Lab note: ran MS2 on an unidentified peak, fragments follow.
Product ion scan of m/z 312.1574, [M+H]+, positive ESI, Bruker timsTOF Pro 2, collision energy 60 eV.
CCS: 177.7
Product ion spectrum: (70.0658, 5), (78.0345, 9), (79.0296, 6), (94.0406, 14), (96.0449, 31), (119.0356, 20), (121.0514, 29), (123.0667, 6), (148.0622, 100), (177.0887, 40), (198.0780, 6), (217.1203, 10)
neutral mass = 311.1495
fragments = 217.1203 C10H13N6+, 177.0887 C7H9N6+, 148.0622 C6H6N5+, 119.0356 C5H3N4+, 96.0449 C5H6NO+
diagnostic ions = 70.0658 = pyrrolinium (proline/pyrrolidine immonium)
formula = C15H17N7O
rdbe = 11
smiles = Cn1ncc2c(N)nc(N3CCC(Oc4cccnc4)C3)nc21
